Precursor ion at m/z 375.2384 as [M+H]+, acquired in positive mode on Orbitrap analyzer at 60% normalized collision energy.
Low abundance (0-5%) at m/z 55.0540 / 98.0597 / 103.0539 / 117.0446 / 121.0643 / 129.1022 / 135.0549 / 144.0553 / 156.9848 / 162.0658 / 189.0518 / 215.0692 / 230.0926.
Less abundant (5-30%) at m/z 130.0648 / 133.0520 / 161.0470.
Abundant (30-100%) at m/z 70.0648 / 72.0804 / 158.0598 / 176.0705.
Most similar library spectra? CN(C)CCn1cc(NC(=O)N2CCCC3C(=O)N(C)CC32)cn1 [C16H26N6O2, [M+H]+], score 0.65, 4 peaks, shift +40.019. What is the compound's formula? C20H30N4O3. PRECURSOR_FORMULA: C20H31N4O3+. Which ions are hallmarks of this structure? 70.0648 = pyrrolinium (proline/pyrrolidine immonium). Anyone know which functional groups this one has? amide; methoxy; tertiary amine; urea; benzene ring; pyrrolidine. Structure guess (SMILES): CNC(=O)C1CCCN1C(=O)NCC(c1cccc(OC)c1)N1CCCC1.
